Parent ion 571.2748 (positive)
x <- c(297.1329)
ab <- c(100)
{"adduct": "[2M+Na]+", "formula": "C14H18N4O2", "fragments": "297.1329 C14H18N4NaO2+", "instrument": "Bruker timsTOF Pro 2", "collision_energy": "20/40/60 eV combined", "ccs": "231.4"}
